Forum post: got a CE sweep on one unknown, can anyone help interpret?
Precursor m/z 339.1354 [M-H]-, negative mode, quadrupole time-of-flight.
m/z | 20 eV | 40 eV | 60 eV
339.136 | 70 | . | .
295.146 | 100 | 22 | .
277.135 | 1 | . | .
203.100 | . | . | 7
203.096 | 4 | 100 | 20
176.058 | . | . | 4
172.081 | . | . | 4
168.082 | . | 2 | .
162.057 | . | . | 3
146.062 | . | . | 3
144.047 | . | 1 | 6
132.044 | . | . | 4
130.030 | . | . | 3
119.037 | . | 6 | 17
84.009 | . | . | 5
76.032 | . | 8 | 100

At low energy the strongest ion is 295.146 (C18H19N2O2-), but at high energy 76.032 (C6H4-) outgrows it.
{"fragments": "295.146 C18H19N2O2-; 203.096 C12H13NO2-; 76.032 C6H4-", "formula": "C19H20N2O4", "name": "4-{[(oxolan-2-yl)methyl][(pyridin-4-yl)methyl]carbamoyl}benzoic acid", "smiles": "O1CCCC1CN(Cc1ccncc1)C(=O)c1ccc(C(=O)O)cc1"}
